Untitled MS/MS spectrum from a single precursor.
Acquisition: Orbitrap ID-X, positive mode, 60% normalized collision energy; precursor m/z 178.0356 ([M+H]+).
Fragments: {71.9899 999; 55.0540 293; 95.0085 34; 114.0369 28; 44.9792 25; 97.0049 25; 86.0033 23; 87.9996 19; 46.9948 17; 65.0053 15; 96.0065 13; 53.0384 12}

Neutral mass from [M+H]+: 178.0356 - 1.0073 = 177.0283 Da.
Tolerance 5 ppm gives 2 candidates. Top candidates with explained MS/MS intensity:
C6H11NOS2 +0.7 ppm, 93%
C6H3N5O2 -2.0 ppm, 1%
Discriminating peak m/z 71.9899: C6H11NOS2 explains as C2H2NS+; C6H3N5O2 has no candidate.
The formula C6H11NOS2 best accounts for the observed fragments, at +0.7 ppm and RDBE 2.
Going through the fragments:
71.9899 C2H2NS+, loss of C4H10OS
55.0540 C4H7+, loss of C2H5NOS2
Fragment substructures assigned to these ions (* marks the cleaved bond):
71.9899 *CN=C=S
55.0540 *CCCC*
Taxonomic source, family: Brassicaceae
Compound: 4-Methylsulfinylbutyl isothiocyanate. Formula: C6H11NOS2. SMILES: N(=C=S)CCCC[S+](C)[O-].
